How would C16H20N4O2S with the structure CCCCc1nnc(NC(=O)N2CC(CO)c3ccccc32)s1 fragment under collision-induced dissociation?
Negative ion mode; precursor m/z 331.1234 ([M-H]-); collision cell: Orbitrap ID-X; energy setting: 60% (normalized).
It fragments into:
41.9981:17[CNO-] 57.9752:73 72.9860:20 116.0501:100[C8H6N-] 118.0658:99[C8H8N-] 148.0763:57[C9H10NO-] 156.0605:8 216.0772:53
